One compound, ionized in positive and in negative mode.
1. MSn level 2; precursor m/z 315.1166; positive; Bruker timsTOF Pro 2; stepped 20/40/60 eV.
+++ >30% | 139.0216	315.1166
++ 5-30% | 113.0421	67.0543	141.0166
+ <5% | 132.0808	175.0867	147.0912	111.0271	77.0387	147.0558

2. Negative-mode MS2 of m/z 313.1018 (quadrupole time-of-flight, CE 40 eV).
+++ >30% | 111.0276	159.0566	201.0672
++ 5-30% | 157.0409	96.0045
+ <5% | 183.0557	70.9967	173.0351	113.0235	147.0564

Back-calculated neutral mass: 314.1093 from 315.1166 as [M+H]+; 314.1091 from 313.1018 as [M-H]-.
Formula: C17H18N2O2S
Fragments: from the [M-H]- precursor, 201.0672 C11H9N2O2-, 159.0566 C9H7N2O-, 157.0409 C9H5N2O-, 111.0276 C6H7S-, 96.0045 C5H4S-
Smiles: Cc1cc(C(=O)Nc2ccc3c(c2)CCCC(=O)N3)sc1C
